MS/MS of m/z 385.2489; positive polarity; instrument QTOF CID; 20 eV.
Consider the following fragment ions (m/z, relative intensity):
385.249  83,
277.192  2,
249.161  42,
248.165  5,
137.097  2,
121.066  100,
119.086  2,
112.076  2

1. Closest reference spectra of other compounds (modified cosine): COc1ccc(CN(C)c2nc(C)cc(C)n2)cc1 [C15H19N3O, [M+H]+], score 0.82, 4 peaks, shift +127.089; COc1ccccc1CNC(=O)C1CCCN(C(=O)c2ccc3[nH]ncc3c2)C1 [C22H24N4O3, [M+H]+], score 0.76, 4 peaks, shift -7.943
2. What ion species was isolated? [M+H]+
3. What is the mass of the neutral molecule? 384.2413
4. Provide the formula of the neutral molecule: C23H32N2O3
5. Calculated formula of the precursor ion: C23H33N2O3+
6. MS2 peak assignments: 249.161 C14H21N2O2+; 248.165 C15H22NO2+; 121.066 C8H9O+
7. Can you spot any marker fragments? 121.066 = methoxybenzyl
8. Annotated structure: COc1ccc(CNC(=O)C2CCN(C(=O)C3CC3C3CCCC3)CC2)cc1
